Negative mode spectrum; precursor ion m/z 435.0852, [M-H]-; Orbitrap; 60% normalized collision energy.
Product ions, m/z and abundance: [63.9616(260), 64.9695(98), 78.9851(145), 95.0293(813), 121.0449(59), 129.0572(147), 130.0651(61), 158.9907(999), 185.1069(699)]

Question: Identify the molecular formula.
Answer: C20H21FN2O4S2
Question: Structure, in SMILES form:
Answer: c1ccc2c(CCNC3CS(=O)(=O)CC3S(=O)(=O)c3ccc(F)cc3)c[nH]c2c1
